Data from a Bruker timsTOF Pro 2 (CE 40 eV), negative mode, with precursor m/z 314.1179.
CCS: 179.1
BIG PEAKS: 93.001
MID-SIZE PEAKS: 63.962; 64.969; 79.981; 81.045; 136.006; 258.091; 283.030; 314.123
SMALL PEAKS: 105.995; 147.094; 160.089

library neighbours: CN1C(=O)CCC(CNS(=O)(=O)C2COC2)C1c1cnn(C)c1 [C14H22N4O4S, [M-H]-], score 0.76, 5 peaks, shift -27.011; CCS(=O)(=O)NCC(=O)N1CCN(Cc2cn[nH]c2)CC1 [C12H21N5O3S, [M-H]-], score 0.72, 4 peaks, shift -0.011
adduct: [M-H]-
neutral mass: 315.1253
candidate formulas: C13H21N3O4S (-0.3 ppm), C9H14F5N7 (+6.6 ppm), C15H19F2NO4 (-9.6 ppm); 46 CHNOPSFCl formulas within 10 ppm
formula: C13H21N3O4S
fragments: 258.091 C10H16N3O3S-; 136.006 C3H6NO3S-; 105.995 C2H4NO2S-; 93.001 C2H5O2S-; 81.045 C4H5N2-; 79.981 H2NO2S-; 64.969 HO2S-; 63.962 O2S-
smiles: Cn1nccc1C1OCCCC1CNS(=O)(=O)C1COC1
